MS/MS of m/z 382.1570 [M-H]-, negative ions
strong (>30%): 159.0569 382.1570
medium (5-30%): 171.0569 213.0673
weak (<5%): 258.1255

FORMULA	C21H22FN3O3
SMILES	COc1ccc(CN(C)C(=O)CCCc2nc3ccccc3c(=O)[nH]2)cc1F
INSTRUMENT	Bruker timsTOF Pro 2
COLLISION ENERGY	20/40/60 eV combined
CCS	189.9
